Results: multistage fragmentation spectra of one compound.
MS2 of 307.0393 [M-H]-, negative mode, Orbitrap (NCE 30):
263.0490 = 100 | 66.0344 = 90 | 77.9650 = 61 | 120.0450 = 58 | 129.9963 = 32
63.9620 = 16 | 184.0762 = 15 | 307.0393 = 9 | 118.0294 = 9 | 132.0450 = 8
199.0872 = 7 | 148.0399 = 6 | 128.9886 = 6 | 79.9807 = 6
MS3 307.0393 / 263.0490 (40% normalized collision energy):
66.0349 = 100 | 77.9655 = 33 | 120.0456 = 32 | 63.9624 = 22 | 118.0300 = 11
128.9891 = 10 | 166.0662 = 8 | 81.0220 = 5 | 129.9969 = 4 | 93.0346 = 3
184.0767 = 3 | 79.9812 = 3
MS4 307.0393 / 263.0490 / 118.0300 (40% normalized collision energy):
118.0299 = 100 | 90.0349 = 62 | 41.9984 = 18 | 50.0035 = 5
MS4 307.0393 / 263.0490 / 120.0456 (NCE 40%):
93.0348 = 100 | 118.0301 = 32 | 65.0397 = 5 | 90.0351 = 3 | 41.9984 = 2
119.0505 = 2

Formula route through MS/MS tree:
C13H11N2O5S-, minus CO2 gives C12H11N2O3S-, minus C5H7NO2S gives C7H4NO-
C13H11N2O5S-, minus CO2 gives C12H11N2O3S-, minus C5H5NO2S gives C7H6NO-
1. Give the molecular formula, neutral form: C13H12N2O5S
2. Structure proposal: O=C(O)c1cc(S(=O)(=O)NC2COc3ccccc32)c[nH]1
